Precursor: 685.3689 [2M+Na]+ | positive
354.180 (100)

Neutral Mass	331.1896
Formula	C18H25N3O3
Fragments	354.180 C18H25N3NaO3+
Instrument	Bruker timsTOF Pro 2
Collision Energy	20 eV
Ccs	262.5
